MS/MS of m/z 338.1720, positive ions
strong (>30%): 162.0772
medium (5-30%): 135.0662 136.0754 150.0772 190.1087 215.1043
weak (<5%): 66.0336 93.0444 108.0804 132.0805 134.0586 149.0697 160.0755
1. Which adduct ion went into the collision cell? [M+H]+
2. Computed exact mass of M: 337.1651
3. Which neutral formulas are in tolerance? C17H19N7O (-1.1 ppm), C19H22F3NO (-1.9 ppm), C15H28ClNO5 (-2.6 ppm), C14H25F2N3O2S (+3.5 ppm); 17 CHNOPSFCl formulas within 5 ppm
4. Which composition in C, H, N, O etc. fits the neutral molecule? C17H19N7O
5. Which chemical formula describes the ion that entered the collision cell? C17H20N7O+
6. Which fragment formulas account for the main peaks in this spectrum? 190.1087 C9H12N5+, 162.0772 C7H8N5+, 160.0755 C10H10NO+, 150.0772 C6H8N5+, 135.0662 C6H7N4+
7. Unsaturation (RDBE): 12
8. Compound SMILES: Cc1nnc2ccc(N3CC(Cn4nc5c(cc4=O)CCC5)C3)nn12
9. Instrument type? Orbitrap ID-X
10. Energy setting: 60% (normalized)
